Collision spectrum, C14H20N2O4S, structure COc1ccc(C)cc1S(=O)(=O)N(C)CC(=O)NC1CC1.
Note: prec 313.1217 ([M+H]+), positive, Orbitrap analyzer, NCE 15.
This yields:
(44.0490, 12) [C2H6N+] (185.0265, 6) [C8H9O3S+] (191.0481, 4) [C6H11N2O3S+] (203.0370, 14) (228.0688, 100) [C10H14NO3S+] (313.1212, 8) [C14H21N2O4S+]
